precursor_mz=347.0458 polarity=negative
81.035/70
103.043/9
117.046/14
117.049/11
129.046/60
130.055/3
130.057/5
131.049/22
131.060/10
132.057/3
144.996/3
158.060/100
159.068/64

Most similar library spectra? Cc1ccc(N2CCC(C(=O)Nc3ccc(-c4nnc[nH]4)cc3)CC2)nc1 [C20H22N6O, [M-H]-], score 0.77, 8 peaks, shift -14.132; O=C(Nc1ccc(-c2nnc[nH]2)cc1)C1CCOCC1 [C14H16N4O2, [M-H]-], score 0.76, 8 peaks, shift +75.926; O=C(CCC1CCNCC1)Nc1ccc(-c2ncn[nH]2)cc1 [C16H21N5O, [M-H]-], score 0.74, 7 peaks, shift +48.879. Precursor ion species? [M-H]-. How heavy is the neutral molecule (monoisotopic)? 348.0528. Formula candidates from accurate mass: C14H12N4O5S (+0.7 ppm), C9H13ClF4N6S (-4.7 ppm), C9H15F6O5P (-8.8 ppm), C10H22ClN2O3PS2 (+9.4 ppm); 131 CHNOPSFCl formulas within 10 ppm. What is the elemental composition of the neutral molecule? C14H12N4O5S. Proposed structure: Cc1oc(C(=O)O)cc1S(=O)(=O)Nc1ccc(-c2nnc[nH]2)cc1. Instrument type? Bruker timsTOF Pro 2. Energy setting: 60 eV. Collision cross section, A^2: 169.1.
